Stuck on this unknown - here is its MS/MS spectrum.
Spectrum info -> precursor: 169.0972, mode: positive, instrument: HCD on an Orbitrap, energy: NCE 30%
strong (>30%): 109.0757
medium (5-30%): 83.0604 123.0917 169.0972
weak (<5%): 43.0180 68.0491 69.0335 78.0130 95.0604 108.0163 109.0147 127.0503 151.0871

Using [M+H]+, the arithmetic 169.0972 - 1.0073 gives 168.0899 Da for M.
Only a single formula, C8H12N2O2, lies within 5 ppm of the measured mass (+0.3 ppm, RDBE 4).
Fragments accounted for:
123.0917 C7H11N2+, loss of formic acid (or H2O + CO) (CH2O2)
109.0757 C6H9N2+, loss of acetic acid (C2H4O2)
83.0604 C4H7N2+, loss of C4H6O2
Structural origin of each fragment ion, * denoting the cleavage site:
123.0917 *CCc1c(C)n[nH]c1C
109.0757 *Cc1c(C)n[nH]c1C
Identification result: 3-(3,5-dimethyl-1H-pyrazol-4-yl)propanoic acid (C8H12N2O2) with SMILES [nH]1nc(C)c(CCC(=O)O)c1C.
